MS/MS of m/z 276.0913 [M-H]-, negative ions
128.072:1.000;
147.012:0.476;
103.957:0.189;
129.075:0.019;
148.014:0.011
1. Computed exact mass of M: 277.0984
2. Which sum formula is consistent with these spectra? C11H19NO5S
3. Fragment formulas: 147.012 C5H7O3S-, 128.072 C6H10NO2-, 103.957 C2O3S-
4. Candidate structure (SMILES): CC(C)S(=O)(=O)CC(=O)NC1(C(=O)O)CCCC1
5. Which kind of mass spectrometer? Bruker timsTOF Pro 2
6. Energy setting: 40 eV
7. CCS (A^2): 164.2
